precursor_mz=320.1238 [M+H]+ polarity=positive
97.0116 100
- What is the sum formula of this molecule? C16H18FN3OS
- how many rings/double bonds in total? 9
- Proposed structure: O=C(NCC1CC(F)CN1Cc1cccs1)c1ccccn1
- Which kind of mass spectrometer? Bruker timsTOF Pro 2
- Collision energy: 40 eV
- CCS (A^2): 169.9
